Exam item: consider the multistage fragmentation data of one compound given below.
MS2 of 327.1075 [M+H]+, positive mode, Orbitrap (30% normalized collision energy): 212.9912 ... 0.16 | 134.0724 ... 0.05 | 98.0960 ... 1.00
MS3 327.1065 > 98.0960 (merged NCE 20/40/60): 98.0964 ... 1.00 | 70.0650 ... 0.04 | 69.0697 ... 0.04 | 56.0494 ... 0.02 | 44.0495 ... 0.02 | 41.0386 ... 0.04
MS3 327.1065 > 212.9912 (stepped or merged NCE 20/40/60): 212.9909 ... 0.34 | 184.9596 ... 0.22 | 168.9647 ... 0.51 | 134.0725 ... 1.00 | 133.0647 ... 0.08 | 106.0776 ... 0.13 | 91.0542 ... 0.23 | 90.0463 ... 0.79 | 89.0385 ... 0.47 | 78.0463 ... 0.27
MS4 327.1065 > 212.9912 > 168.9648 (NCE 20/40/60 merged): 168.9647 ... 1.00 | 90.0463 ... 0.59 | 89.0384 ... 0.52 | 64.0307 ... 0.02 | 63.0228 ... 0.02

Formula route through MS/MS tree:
C15H24BrN2O+ -(C9H12BrNO)-> C6H12N+
C15H24BrN2O+ -(C6H14N2)-> C9H10BrO+ -(C2H4O)-> C7H6Br+
formula: C15H23BrN2O
smiles: CCOc1ccc(Br)cc1CNCC1CCNCC1
name: N-(5-bromo-2-ethoxybenzyl)-N-(4-piperidinylmethyl)amine
